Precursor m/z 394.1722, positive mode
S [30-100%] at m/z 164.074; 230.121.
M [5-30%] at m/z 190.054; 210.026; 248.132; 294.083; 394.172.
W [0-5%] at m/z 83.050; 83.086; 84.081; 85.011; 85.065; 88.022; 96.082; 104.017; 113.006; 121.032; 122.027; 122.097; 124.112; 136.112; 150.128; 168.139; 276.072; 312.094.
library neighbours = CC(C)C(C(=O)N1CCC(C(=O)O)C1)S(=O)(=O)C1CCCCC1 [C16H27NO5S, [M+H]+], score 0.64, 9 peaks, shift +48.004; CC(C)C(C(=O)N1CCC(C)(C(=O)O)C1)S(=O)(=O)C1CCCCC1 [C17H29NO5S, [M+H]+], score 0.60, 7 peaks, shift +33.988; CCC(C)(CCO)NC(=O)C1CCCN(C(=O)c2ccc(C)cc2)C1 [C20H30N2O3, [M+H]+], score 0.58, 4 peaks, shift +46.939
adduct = [M+H]+
formula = C17H31NO5S2
fragments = 294.083 C11H20NO4S2+; 230.121 C11H20NO2S+; 164.074 C6H14NO2S+
name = 4-[2-(cyclohexanesulfonyl)-3-methylbutanoyl]-7-methyl-1lambda6,4-thiazepane-1,1-dione
smiles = CC(C)C(C(=O)N1CCC(C)S(=O)(=O)CC1)S(=O)(=O)C1CCCCC1
instrument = Bruker timsTOF Pro 2
collision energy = 20/40/60 eV combined
ccs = 184.8
